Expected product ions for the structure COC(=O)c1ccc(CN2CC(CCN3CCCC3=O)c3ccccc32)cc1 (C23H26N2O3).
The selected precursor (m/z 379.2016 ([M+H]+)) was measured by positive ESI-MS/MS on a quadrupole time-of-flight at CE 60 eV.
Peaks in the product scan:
- Abundant (> 30 %): 98.0604 [C5H8NO+]; 117.0592 [C8H7N+]; 118.0654 [C8H8N+]; 121.0651 [C8H9O+]; 130.0654 [C9H8N+]; 132.0811 [C9H10N+]; 144.0811 [C10H10N+]
- Less abundant (5–30 %): 91.0547 [C7H7+]
CCS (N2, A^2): 191.0
